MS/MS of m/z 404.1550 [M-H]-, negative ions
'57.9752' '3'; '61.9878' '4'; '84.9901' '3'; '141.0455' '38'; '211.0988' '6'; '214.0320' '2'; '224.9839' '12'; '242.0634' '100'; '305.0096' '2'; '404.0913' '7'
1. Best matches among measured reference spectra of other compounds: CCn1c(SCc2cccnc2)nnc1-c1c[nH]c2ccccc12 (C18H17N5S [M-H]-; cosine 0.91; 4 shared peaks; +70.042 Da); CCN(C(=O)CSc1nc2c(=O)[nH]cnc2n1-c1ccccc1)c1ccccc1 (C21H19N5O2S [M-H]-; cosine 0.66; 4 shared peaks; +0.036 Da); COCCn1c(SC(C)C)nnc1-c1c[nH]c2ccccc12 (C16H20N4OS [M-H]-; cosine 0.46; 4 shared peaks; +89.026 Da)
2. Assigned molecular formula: C22H23N5OS
3. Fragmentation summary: 211.0988 C12H11N4-; 57.9752 CNS-
4. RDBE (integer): 14
5. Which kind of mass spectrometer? Orbitrap ID-X
6. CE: NCE 45
